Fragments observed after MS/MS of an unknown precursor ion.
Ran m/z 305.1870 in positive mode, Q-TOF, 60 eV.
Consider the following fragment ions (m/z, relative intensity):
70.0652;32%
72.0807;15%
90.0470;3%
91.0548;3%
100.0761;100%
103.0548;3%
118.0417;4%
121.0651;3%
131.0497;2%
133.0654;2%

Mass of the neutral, [M+H]+ basis: 305.1870 - 1.0073 = 304.1797 Da
Formula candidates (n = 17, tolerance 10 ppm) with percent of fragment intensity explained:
C10H24N8OS +1.1 ppm, 84%
C17H24N2O3 +3.4 ppm, 91%
C10H21FN8O2 +8.5 ppm, 86%
C12H22F2N6O -8.5 ppm, 86%
On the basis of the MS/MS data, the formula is C17H24N2O3 (+3.4 ppm; 7 rings and double bonds).
Formulas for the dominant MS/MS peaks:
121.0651 C8H9O+, loss of C9H16N2O2
118.0417 C8H6O+, loss of C9H19N2O2
103.0548 C8H7+, loss of C9H18N2O3
100.0761 C5H10NO+, loss of C12H15NO2; methylene-morpholinium
72.0807 C4H10N+, loss of C13H15NO3
70.0652 C4H8N+, loss of C13H17NO3
Explained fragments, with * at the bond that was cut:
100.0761 *C1COCCN1C
72.0807 *NCC1(*)CC1
70.0652 *NCC1(*)CC1
The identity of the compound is COc1cccc(C2(CNC(=O)C3COCCN3C)CC2)c1, formula C17H24N2O3.
